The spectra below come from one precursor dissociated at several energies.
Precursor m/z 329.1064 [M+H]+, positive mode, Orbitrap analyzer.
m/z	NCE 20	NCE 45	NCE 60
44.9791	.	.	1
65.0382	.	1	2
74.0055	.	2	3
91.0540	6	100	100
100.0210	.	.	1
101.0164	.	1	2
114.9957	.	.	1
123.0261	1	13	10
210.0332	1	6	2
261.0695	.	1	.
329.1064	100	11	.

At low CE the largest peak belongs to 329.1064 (C16H17N4O2S+); by high CE, 91.0540 (C7H7+) is largest.
Fragment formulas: 91.0540 C7H7+. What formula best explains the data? C16H16N4O2S. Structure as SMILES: Cc1nsc(N2CC3C(=O)N(Cc4ccccc4)C(=O)C3C2)n1.
